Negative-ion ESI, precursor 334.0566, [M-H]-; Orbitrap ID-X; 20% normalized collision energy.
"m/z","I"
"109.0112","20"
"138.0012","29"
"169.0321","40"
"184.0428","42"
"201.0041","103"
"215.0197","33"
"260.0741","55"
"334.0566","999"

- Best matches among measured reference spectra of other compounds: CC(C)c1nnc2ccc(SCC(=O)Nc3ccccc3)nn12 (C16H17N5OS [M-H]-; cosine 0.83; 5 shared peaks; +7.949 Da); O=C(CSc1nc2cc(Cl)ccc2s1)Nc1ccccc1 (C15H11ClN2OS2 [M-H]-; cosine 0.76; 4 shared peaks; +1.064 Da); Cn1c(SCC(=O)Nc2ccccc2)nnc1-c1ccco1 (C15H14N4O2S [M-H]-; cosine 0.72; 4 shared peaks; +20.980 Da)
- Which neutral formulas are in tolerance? C16H17NO3S2 (-3.3 ppm), C14H16F3NOS2 (+4.0 ppm), C14H17ClF2NO2P (-4.4 ppm), C15H17Cl2F2NO (-4.9 ppm); 44 CHNOPSFCl formulas within 5 ppm
- Based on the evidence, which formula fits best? C16H17NO3S2
- Fragment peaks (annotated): 184.0428 C8H10NO2S-, 169.0321 C8H9O2S-
- Proposed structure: CCOC(=O)c1sc(NC(=O)CSc2ccccc2)cc1C
